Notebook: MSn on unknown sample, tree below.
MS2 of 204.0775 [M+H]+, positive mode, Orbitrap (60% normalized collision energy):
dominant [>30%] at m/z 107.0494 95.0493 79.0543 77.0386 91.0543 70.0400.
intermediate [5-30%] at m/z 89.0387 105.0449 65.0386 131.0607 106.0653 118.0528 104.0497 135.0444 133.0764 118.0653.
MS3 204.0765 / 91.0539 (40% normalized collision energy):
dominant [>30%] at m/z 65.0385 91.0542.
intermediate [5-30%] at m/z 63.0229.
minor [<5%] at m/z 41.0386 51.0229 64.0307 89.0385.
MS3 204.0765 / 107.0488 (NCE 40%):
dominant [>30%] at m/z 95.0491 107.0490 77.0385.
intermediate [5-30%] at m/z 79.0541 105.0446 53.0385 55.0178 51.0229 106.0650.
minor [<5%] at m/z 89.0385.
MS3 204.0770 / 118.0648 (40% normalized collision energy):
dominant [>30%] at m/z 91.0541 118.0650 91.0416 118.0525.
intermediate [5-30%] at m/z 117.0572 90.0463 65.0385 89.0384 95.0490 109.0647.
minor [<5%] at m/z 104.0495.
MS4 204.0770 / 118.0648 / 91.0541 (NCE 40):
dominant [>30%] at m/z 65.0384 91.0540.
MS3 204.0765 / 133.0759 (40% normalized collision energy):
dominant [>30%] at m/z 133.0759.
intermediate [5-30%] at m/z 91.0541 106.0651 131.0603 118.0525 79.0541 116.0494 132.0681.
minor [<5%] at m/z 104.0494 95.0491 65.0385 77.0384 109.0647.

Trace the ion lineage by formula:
C10H10N3O2+, minus C3H3N3O2 gives C7H7+
C10H10N3O2+, minus C3H3N3O gives C7H7O+
What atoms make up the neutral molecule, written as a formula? C10H9N3O2. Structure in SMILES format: Cc1cc(C(=O)O)ccc1-n1cncn1.
